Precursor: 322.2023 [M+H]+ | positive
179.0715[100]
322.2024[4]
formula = C18H27NO4
precursor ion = C18H28NO4+
fragments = 179.0715 C10H11O3+
groups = alcohol, methoxy, tertiary amine, benzene ring
smiles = COc1cc(CN(CCO)C2CCCCC2)cc2c1OCCO2
name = 2-{cyclohexyl[(8-methoxy-2,3-dihydro-1,4-benzodioxin-6-yl)methyl]amino}ethan-1-ol
instrument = Bruker timsTOF Pro 2
collision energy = 20 eV
ccs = 179.3
